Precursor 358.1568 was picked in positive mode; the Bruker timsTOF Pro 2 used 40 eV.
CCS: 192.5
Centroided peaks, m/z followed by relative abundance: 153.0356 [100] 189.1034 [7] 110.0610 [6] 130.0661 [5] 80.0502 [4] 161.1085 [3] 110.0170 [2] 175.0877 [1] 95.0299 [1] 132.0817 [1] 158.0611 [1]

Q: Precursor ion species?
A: [M+H]+
Q: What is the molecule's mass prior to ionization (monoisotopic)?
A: 357.1489
Q: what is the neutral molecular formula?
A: C19H20FN3O3
Q: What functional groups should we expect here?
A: amide; lactam; methoxy; benzene ring; pyridine; aryl fluoride
Q: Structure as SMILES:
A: COc1ccc(C(=O)NCC2CC(=O)N(C)C2c2ccncc2)c(F)c1
